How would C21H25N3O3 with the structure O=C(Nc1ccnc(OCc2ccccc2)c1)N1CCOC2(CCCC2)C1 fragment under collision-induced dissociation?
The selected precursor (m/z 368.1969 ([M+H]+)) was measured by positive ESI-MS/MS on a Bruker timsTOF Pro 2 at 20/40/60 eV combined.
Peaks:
below 5%: 81.071 [C6H9+], 99.081 [C6H11O+], 121.040 [C6H5N2O+], 168.103 [C9H14NO2+], 288.135 [C15H18N3O3+]
5-30%: 142.123 [C8H16NO+], 201.103 [C12H13N2O+]
above 30% of base peak: 91.055 [C7H7+], 149.035 [C7H5N2O2+], 227.082 [C13H11N2O2+], 368.198 [C21H26N3O3+]
Ion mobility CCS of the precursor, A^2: 194.9
